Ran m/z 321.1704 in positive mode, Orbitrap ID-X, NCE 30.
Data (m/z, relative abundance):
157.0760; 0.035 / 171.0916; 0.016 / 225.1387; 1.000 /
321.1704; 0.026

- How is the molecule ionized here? [M+H]+
- Which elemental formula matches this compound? C19H20N4O
- RDBE: 12
